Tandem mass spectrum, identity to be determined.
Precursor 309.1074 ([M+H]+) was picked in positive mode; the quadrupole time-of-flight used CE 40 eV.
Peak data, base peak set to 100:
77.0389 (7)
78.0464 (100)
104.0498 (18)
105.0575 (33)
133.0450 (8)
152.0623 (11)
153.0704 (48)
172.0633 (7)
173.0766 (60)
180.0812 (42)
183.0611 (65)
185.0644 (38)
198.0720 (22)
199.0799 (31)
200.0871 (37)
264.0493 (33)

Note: [M+H]+ assumed; M = 309.1074 - 1.0073 = 308.1001 Da.
Mass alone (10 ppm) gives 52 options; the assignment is C15H17FN2O2S, error +2.1 ppm, RDBE 8.
Reading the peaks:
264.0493 C13H11FNO2S+, loss of dimethylamine or ethylamine (C2H7N)
105.0575 C7H7N+, loss of C8H11FNO2S
104.0498 C7H6N+, loss of C8H12FNO2S
78.0464 C6H6+, loss of C9H12FN2O2S
77.0389 C6H5+, loss of C9H13FN2O2S; phenyl
Which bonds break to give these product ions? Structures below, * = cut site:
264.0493 *Cc1cccc(NS(=O)(=O)c2cccc(F)c2)c1
105.0575 *Cc1cccc(N*)c1
104.0498 *Cc1cccc(N*)c1
Identity: N-{3-[(dimethylamino)methyl]phenyl}-3-fluorobenzene-1-sulfonamide, C15H17FN2O2S, structure CN(C)Cc1cccc(NS(=O)(=O)c2cccc(F)c2)c1.
